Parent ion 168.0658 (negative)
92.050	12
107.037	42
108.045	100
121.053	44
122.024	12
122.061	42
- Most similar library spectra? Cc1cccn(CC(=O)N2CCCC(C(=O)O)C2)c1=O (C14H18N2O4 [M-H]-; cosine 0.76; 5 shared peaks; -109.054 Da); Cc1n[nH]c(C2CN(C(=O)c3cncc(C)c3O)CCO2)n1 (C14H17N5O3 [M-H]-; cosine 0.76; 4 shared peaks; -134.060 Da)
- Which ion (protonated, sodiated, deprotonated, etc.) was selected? [M-H]-
- Neutral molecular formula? C8H11NO3
- Biosynthesis-based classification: Alkaloids / Nicotinic acid alkaloids / Pyridine alkaloids
- Exam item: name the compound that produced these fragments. pyridoxine
- Suggested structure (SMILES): Cc1ncc(CO)c(CO)c1O
- Which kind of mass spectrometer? Orbitrap ID-X
- CE: NCE 60
